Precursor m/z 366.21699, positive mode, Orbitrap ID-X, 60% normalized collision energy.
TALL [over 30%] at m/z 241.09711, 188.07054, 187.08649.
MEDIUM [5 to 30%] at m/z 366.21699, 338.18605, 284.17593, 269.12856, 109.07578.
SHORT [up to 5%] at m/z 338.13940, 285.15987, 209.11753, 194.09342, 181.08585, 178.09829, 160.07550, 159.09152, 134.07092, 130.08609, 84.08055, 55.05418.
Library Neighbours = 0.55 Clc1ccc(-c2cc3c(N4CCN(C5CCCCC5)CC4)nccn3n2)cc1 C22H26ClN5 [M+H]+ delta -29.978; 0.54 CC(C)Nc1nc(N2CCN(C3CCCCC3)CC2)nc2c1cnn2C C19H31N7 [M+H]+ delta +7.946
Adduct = [M+H]+
Formula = C22H27N3O2
Smiles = Cc1ccc2c(C(=O)N3CCCCCC3)cc(NC(=O)C3CCC3)cc2n1
Name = N-[5-(AZEPANE-1-CARBONYL)-2-METHYLQUINOLIN-7-YL]CYCLOBUTANECARBOXAMIDE
